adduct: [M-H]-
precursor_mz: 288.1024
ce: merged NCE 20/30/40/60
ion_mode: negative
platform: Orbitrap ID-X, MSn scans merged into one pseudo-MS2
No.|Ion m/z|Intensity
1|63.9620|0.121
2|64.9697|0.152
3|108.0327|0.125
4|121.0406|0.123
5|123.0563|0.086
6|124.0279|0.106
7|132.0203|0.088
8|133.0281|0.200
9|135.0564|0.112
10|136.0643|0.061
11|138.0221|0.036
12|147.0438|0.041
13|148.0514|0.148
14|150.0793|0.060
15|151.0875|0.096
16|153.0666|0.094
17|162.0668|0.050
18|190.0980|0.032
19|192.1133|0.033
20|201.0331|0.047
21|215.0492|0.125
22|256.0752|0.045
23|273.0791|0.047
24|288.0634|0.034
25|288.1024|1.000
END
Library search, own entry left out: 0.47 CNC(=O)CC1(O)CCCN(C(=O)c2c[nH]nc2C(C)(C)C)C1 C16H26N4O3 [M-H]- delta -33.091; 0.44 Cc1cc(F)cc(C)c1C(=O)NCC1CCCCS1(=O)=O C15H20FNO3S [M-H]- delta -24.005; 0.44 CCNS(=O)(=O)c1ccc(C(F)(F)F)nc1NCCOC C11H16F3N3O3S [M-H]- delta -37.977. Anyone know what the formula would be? C11H19N3O4S. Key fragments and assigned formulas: 215.0492 C8H11N2O3S-, 135.0564 C7H7N2O-, 121.0406 C6H5N2O-, 64.9697 HO2S-, 63.9620 O2S-. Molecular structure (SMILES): c1(OC)cc(S(=O)(=O)NCC)c(NCCOC)cn1.
